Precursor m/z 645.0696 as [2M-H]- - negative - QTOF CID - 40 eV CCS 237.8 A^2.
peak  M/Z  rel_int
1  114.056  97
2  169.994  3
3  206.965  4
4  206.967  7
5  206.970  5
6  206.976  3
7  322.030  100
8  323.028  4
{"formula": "C15H14ClNO3S", "smiles": "C1(C(=O)O)CCCN1C(=O)Cc1csc2ccc(Cl)cc12", "name": "1-[2-(5-chloro-1-benzothiophen-3-yl)acetyl]pyrrolidine-2-carboxylic acid"}
